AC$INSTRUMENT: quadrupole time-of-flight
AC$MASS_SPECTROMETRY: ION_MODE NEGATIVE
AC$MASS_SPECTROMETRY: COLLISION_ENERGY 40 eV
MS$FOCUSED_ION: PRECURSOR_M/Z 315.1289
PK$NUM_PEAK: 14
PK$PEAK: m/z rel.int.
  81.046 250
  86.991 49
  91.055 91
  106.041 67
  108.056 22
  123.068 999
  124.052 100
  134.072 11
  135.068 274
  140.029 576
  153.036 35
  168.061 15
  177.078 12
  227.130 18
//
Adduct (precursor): [M-H]-. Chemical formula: C16H20N4OS. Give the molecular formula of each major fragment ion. 140.029 C5H6N3S-, 106.041 C5H4N3-, 91.055 C7H7-, 86.991 C3H3OS-. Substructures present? amide; thioether; benzene ring; pyrimidine. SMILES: Cc1cc(N)nc(SC(C)C(=O)NCCc2ccccc2)n1.
